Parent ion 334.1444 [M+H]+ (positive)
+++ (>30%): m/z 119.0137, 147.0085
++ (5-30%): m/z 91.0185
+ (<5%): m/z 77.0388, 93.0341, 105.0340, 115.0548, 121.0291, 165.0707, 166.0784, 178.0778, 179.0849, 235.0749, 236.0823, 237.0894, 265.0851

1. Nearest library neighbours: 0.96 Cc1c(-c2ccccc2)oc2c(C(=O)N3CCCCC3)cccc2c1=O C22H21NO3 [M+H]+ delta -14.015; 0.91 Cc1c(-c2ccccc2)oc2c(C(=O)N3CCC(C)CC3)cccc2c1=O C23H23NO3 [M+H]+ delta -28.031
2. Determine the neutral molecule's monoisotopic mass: 333.1365
3. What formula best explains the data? C21H19NO3
4. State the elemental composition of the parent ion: C21H20NO3+
5. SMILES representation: Cc1c(-c2ccccc2)oc2c(C(=O)N3CCCC3)cccc2c1=O
6. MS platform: Bruker timsTOF Pro 2
7. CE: 60 eV
8. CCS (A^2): 179.6
